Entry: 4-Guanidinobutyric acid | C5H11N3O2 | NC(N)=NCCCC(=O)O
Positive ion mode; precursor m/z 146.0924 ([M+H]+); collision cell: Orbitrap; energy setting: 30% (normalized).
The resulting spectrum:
43.018 (25), 45.033 (13), 56.049 (3), 60.055 (28), 69.033 (8), 72.081 (15), 83.060 (4), 86.060 (85), 87.044 (100), 104.070 (9), 111.055 (11), 118.086 (2), 128.082 (6), 146.092 (23)
